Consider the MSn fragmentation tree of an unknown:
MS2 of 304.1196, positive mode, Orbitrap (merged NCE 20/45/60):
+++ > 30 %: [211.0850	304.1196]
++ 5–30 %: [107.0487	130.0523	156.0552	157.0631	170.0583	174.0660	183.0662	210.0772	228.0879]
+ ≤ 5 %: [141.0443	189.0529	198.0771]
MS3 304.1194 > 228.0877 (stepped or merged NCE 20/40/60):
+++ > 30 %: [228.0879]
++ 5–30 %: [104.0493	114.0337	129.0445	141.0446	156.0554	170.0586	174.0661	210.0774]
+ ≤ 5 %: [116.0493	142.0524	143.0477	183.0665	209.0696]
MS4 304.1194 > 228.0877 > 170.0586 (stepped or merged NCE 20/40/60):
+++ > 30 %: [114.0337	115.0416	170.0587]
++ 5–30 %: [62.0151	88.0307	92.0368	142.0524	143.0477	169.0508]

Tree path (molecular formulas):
C17H14N5O+ -(C6H4)-> C11H10N5O+
Which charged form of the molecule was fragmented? [M+H]+
What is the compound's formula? C17H13N5O
Identify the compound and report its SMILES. c1ccc(OCc2nc3nccc(-c4cccnc4)n3n2)cc1
